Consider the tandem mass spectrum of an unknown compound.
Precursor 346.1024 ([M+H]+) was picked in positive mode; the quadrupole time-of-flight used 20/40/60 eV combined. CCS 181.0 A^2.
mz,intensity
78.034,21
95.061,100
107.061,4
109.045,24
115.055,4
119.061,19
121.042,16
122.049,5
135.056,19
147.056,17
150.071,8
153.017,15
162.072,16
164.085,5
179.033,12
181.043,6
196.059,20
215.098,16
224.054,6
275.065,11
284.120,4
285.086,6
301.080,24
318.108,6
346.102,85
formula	C17H16FN3O2S
smiles	O=C(Nc1ccccn1)C1CSC(Cc2ccccc2F)C(=O)N1
